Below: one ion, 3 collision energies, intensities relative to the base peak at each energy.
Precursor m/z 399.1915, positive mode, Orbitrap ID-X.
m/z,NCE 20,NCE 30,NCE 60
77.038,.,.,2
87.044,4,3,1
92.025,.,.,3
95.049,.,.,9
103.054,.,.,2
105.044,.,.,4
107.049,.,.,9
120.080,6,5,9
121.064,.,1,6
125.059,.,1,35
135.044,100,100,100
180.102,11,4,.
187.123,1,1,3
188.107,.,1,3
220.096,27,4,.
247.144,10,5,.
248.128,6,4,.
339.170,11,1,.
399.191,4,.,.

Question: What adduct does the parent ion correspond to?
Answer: [M+H]+
Question: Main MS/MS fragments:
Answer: 339.170 C20H23N2O3+, 220.096 C12H14NO3+, 180.102 C10H14NO2+, 135.044 C8H7O2+
Question: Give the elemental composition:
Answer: C22H26N2O5
Question: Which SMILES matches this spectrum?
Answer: COC(=O)C(Cc1ccccc1)NC(=O)CCCNC(=O)c1cccc(OC)c1
